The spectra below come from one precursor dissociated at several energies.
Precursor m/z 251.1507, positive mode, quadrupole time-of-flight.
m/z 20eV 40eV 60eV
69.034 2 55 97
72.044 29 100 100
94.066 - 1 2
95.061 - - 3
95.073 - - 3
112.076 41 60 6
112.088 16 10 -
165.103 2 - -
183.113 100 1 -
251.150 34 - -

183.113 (C9H15N2O2+) rules the low-energy spectrum, and 72.044 (C3H6NO+) rules the high-energy one.
1. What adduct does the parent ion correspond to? [M+H]+
2. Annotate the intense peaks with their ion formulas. 183.113 C9H15N2O2+; 112.088 C5H10N3+; 112.076 C6H10NO+; 72.044 C3H6NO+; 69.034 C4H5O+
3. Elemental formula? C12H18N4O2
4. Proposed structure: CC1CC(=O)NC(C(=O)NCCn2cccn2)C1
5. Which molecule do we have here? (2S,4S)-4-methyl-6-oxo-N-[2-(1H-pyrazol-1-yl)ethyl]piperidine-2-carboxamide
